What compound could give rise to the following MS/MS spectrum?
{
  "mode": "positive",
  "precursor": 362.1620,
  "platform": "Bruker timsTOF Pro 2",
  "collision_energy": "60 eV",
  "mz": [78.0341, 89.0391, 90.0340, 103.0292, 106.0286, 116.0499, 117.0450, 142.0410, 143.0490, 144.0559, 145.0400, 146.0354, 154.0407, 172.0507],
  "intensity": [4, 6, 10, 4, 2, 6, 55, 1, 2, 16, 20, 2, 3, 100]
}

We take [M+H]+, so the intact neutral weighs 362.1620 - 1.0073 = 361.1547 Da.
Taking C20H19N5O2 from the 66 candidates at 10 ppm (+2.3 ppm error, RDBE 14).
Candidate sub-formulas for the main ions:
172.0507 C9H6N3O+, loss of C11H14N2O
145.0400 C8H5N2O+, loss of C12H15N3O
144.0559 C8H6N3+, loss of C12H14N2O2
117.0450 C7H5N2+, loss of C13H15N3O2
116.0499 C8H6N+, loss of C12H14N4O2
90.0340 C6H4N+, loss of C14H16N4O2
89.0391 C7H5+, loss of C13H15N5O2
Structural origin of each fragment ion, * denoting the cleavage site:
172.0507 *C(=O)c1cccnc1-n1cccn1
144.0559 *c1cccnc1-n1cccn1
116.0499 *CN(*)c1ccc(C)cc1
89.0391 *c1ccc(C)cc1
Hence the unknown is Cc1ccc(N2CCC(NC(=O)c3cccnc3-n3cccn3)C2=O)cc1, corresponding to C20H19N5O2.
